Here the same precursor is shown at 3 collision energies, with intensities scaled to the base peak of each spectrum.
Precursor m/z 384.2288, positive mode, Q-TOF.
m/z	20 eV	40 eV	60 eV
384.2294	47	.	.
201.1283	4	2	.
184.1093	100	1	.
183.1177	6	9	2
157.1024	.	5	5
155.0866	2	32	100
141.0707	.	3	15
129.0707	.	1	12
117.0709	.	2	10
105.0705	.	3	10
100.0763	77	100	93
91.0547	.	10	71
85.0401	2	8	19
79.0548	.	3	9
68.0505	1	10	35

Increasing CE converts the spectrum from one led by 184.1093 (C8H14N3O2+) to one led by 155.0866 (C12H11+).
Q: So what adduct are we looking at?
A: [M+H]+
Q: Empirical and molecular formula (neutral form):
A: C22H29N3O3
Q: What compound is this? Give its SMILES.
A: N1(C(=O)CC2CCC(c3ccccc3)CC2)CC(OC)CC1c1nnc(C)o1
